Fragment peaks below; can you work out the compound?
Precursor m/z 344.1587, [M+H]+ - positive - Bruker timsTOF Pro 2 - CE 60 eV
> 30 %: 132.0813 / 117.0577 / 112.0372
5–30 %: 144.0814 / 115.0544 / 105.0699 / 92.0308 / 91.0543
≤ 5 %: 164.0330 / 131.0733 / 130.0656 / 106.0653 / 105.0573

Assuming [M+H]+, subtracting the adduct gives 344.1587 - 1.0073 = 343.1514 Da for the neutral.
We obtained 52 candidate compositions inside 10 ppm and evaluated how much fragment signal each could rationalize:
C16H20F3N3O2 +1.9 ppm, 100%
C14H25N5OS2 +4.0 ppm, 100%
C11H21N9O2S -7.2 ppm, 100%
C14H25N5OS2 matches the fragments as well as C16H20F3N3O2; still, the formula is C16H20F3N3O2 (+1.9 ppm, RDBE 7).
Fragment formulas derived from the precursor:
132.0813 C9H10N+, loss of C7H11F3N2O2
130.0656 C9H8N+, loss of C7H13F3N2O2
117.0577 C8H7N+, loss of C8H14F3N2O2
115.0544 C9H7+, loss of C7H14F3N3O2
112.0372 C3H5F3N+, loss of C13H16N2O2
92.0308 C3H4F2N+, loss of C13H17FN2O2
91.0543 C7H7+, loss of C9H14F3N3O2; benzyl/tropylium
Which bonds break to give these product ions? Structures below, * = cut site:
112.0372 *CN(*)CC(F)(F)F
91.0543 *Cc1ccccc1*
Compound: N,N-dimethyl-2-(2-{[2-oxo-1-(2,2,2-trifluoroethyl)pyrrolidin-3-yl]amino}phenyl)acetamide. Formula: C16H20F3N3O2. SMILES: CN(C)C(=O)Cc1ccccc1NC1CCN(CC(F)(F)F)C1=O.
